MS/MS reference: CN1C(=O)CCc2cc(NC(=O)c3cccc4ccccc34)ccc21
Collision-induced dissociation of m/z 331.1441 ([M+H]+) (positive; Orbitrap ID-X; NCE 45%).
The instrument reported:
strong (>30%): 155.049
medium (5-30%): 129.070 175.086 331.143
weak (<5%): 72.044 82.028 145.064
